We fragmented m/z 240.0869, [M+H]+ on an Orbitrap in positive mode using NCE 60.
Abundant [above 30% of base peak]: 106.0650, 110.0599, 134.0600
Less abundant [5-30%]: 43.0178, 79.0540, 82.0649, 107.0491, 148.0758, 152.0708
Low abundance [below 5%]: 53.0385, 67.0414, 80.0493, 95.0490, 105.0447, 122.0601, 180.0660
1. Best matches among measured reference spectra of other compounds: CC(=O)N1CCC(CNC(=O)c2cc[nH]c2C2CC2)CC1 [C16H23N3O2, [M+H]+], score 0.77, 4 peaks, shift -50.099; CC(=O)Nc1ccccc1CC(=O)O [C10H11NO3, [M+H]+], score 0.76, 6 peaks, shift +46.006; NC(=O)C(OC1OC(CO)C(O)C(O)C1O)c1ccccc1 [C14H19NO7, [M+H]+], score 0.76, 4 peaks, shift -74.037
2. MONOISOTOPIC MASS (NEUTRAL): 239.0794
3. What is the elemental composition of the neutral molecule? C11H13NO5
4. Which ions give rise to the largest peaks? 152.0708 C8H10NO2+, 134.0600 C8H8NO+, 110.0599 C6H8NO+, 106.0650 C7H8N+, 43.0178 C2H3O+
5. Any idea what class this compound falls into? Carbonyl compounds
6. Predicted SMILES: OC(=O)CCc1c[nH]c(C(C)=O)c1CC(=O)O
